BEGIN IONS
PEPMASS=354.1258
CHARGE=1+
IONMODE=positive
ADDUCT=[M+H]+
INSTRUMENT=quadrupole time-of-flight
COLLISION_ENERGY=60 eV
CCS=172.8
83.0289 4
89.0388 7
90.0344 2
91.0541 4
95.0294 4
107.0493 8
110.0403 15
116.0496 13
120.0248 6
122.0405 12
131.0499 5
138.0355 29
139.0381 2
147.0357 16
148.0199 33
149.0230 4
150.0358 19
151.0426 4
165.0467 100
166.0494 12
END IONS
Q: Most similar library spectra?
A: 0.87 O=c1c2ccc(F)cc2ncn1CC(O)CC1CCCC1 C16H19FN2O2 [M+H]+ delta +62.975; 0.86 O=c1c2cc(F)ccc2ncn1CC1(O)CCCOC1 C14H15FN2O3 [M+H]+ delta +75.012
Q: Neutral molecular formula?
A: C19H16FN3O3
Q: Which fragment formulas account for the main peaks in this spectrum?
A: 165.0467 C8H6FN2O+, 148.0199 C8H3FNO+, 147.0357 C8H4FN2+, 116.0496 C8H6N+, 107.0493 C7H7O+
Q: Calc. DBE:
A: 13
Q: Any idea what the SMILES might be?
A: N#CCc1ccc(OCC(O)Cn2cnc3cc(F)ccc3c2=O)cc1
